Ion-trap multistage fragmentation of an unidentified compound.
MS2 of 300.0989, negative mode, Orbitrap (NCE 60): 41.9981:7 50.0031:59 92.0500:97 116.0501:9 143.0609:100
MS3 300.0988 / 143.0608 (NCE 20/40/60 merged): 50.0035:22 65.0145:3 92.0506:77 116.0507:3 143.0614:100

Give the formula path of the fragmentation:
C15H14N3O4-, minus C6H7NO4 gives C9H7N2-
Adduct: [M-H]-
Formula: C15H15N3O4
Smiles: O=C(NC1(C(=O)O)CCOC1)c1ccn(-c2ccccc2)n1
